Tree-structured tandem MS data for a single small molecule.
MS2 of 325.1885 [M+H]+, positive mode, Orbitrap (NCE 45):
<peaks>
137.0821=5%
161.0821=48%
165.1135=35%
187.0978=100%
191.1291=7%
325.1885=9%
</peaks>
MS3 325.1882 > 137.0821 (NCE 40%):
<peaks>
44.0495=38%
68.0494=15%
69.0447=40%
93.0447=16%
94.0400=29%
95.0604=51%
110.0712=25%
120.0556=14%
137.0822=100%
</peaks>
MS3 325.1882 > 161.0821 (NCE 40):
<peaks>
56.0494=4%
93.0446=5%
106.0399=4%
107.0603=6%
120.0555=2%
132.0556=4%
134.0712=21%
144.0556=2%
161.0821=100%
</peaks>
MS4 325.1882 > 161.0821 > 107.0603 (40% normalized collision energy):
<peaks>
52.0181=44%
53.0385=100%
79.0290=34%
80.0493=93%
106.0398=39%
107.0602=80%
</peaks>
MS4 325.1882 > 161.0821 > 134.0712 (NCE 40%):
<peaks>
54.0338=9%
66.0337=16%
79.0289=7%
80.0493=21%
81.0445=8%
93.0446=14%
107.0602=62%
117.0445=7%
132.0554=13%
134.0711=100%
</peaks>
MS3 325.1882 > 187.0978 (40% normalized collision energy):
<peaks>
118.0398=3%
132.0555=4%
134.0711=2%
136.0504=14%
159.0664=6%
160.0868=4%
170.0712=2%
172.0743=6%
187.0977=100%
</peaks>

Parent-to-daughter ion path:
C16H21N8+ -(C10H12N4)-> C6H9N4+
C16H21N8+ -(C8H12N4)-> C8H9N4+ -(C2H2N2)-> C6H7N2+
C16H21N8+ -(C8H12N4)-> C8H9N4+ -(CHN)-> C7H8N3+
C16H21N8+ -(C6H10N4)-> C10H11N4+
Formula: C16H20N8
Smiles: CCNc1nccc(N2CCN(c3nccn4nccc34)CC2)n1
